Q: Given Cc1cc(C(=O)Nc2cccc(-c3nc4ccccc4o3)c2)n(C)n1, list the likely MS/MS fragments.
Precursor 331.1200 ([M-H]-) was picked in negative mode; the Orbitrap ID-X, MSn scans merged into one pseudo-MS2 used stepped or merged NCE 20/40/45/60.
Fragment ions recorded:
strong (>30%): 54.0345 235.0512 [C14H7N2O2-] 331.1199 [C19H15N4O2-]
medium (5-30%): 41.9982 [CNO-] 95.0611 [C5H7N2-] 143.0251 209.0717 [C13H9N2O-]
weak (<5%): 117.0459 118.0299 [C7H4NO-]
